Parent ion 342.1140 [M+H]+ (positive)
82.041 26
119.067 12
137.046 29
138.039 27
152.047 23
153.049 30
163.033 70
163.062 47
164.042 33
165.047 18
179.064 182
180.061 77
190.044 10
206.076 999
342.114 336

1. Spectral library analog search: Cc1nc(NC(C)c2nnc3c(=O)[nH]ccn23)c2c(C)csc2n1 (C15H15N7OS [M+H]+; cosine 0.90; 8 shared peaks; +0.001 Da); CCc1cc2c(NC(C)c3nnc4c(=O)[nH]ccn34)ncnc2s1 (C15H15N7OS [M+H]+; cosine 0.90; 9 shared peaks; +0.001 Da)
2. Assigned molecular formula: C15H15N7OS
3. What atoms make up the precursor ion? C15H16N7OS+
4. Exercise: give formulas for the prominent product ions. 206.076 C10H12N3S+, 163.062 C7H7N4O+, 163.033 C8H7N2S+
5. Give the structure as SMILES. Cc1sc2ncnc(NC(C)c3nnc4c(=O)[nH]ccn34)c2c1C
6. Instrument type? Bruker timsTOF Pro 2
7. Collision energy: 20/40/60 eV combined
8. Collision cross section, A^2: 184.4
